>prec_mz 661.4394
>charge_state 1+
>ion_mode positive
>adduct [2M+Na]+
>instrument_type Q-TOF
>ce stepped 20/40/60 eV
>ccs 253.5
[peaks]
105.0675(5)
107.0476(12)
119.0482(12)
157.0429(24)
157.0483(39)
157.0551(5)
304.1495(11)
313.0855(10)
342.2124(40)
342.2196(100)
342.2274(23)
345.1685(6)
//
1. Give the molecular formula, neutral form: C18H29N3O2
2. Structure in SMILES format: CC1CCCC(CC(=O)Nc2cc(C3CCCOC3)nn2C)C1
3. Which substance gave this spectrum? N-[1-methyl-3-(oxan-3-yl)-1H-pyrazol-5-yl]-2-(3-methylcyclohexyl)acetamide
